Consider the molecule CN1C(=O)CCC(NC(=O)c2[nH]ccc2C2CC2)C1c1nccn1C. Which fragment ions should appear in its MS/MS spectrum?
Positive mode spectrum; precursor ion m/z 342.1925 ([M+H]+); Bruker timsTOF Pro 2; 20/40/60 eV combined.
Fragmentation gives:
# +++ >30%
342.1925 [C18H24N5O2+] / 209.1403 [C10H17N4O+] / 192.1142 [C10H14N3O+] / 178.0985 [C9H12N3O+] / 106.0662 [C7H8N+]
# ++ 5-30%
235.1197 [C11H15N4O2+] / 204.0776 [C10H10N3O2+] / 164.1189 [C9H14N3+] / 150.1034 [C8H12N3+] / 134.0630 / 109.0769 [C6H9N2+] / 96.0692 [C5H8N2+] / 83.0615 [C4H7N2+] / 79.0553
CCS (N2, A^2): 181.2
